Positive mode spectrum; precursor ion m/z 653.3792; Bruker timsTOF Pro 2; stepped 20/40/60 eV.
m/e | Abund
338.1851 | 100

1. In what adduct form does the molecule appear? [2M+Na]+
2. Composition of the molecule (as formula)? C18H25N3O2
